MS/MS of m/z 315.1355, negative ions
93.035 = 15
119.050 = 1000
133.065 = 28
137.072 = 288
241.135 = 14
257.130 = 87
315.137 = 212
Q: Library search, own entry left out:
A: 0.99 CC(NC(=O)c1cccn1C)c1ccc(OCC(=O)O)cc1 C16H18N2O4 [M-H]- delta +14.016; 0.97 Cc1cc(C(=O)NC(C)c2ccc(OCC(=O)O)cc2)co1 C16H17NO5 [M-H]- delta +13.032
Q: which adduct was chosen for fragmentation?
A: [M-H]-
Q: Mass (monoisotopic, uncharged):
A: 316.1423
Q: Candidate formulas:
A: C10H26ClN4O3P (-1.0 ppm), C17H20N2O4 (+1.5 ppm), C11H22F2N2O6 (-5.7 ppm); 47 CHNOPSFCl formulas within 10 ppm
Q: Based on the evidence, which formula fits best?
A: C17H20N2O4
Q: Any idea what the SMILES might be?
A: Cc1ccc(C(=O)NC(C)c2ccc(OCC(=O)O)cc2)n1C
Q: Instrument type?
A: Bruker timsTOF Pro 2
Q: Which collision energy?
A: stepped 20/40/60 eV
Q: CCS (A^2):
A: 177.6
